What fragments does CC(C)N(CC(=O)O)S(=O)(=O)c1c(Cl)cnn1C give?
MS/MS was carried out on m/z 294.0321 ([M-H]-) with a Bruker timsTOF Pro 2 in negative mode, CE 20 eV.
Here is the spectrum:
{"ions": [[87.9968, 0.10], [115.0072, 1.00], [178.9694, 0.88, "C4H4ClN2O2S-"], [236.0269, 0.67, "C7H11ClN3O2S-"], [294.0319, 0.18, "C9H13ClN3O4S-"]]}
Ion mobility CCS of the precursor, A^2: 156.8
